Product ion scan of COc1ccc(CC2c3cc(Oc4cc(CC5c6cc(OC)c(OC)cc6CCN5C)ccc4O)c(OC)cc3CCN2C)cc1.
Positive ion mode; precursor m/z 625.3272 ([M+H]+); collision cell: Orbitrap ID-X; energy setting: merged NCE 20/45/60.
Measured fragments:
(206.1179,100)(C12H16NO2+) (121.0646,21)(C8H9O+) (176.1072,15)(C11H14NO+) (190.0862,8)(C11H12NO2+) (189.0911,7)(C12H13O2+) (191.0939,7)(C11H13NO2+) (174.0915,7)(C11H12NO+) (135.0802,7)(C9H11O+) (266.1305,6)(C18H18O2+) (251.1070,5)(C17H15O2+) (162.0912,5)(C10H12NO+) (158.0723,5)(C11H10O+)
